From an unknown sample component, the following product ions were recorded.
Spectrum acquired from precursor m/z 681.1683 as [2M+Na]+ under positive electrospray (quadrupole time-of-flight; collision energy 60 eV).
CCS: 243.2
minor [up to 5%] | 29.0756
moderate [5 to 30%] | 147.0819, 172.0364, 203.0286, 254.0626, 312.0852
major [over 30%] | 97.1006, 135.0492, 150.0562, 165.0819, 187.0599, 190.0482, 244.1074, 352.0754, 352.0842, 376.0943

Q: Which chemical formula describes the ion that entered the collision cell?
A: C34H30N2NaO12+
Q: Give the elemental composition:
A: C17H15NO6
Q: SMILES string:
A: C(C(=O)Nc1ccc(OC)cc1C(=O)O)c1ccc2c(c1)OCO2
Q: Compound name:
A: 2-[2-(1,3-dioxaindan-5-yl)acetamido]-5-methoxybenzoic acid
